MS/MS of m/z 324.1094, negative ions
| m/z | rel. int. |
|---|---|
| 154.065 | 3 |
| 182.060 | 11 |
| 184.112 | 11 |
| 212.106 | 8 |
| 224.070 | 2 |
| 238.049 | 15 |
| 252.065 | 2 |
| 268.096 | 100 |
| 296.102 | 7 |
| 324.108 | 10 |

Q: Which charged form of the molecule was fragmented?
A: [M-H]-
Q: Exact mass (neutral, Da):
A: 325.1175
Q: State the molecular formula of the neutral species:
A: C16H15N5O3
Q: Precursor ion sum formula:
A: C16H14N5O3-
Q: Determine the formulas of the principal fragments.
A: 238.049 C14H8NO3-, 184.112 C13H14N-, 154.065 C11H8N-
Q: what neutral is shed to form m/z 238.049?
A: C2H6N4
Q: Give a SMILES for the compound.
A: CC1n2c(=O)c(C(=O)c3nn[nH]n3)c(O)c3cccc(c32)C1(C)C
Q: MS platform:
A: Orbitrap ID-X
Q: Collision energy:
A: merged NCE 15/20/60
